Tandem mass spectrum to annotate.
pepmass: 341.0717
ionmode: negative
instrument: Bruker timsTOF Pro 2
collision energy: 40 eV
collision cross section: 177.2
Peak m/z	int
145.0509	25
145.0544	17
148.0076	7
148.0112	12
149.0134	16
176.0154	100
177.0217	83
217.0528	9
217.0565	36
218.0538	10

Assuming [M-H]-, subtracting the adduct gives 341.0717 + 1.0073 = 342.0790 Da for the neutral.
Elemental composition C16H14N4O3S (+0.9 ppm, RDBE 12), picked from 104 formulas within 10 ppm.
Fragment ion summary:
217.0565 C10H9N4S-, loss of C6H4O3
145.0509 C7H5N4-, loss of C9H8O3S
Substructures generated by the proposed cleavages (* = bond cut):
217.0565 *Sc1nnc(-c2ccncc2)n1CC=C
145.0509 *c1nnc(-c2ccncc2)n1*
Formula C16H14N4O3S - structure C=CCn1c(SCc2cc(=O)c(O)co2)nnc1-c1ccncc1.
